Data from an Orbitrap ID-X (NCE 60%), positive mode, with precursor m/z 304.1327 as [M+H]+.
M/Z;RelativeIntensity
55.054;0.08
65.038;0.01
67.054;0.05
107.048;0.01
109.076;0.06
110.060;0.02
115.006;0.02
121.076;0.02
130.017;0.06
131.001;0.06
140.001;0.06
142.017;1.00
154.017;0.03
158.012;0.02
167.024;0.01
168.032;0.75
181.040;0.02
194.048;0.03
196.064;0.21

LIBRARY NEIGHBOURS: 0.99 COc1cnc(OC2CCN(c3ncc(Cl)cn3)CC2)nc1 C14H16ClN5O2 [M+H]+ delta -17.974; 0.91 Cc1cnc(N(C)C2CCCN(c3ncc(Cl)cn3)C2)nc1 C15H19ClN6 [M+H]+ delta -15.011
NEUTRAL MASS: 303.1251
FORMULA: C15H18ClN5
FRAGMENTS: 196.064 C9H11ClN3+; 168.032 C7H7ClN3+; 142.017 C5H5ClN3+; 140.001 C5H3ClN3+; 130.017 C4H5ClN3+; 109.076 C6H9N2+; 67.054 C5H7+; 55.054 C4H7+
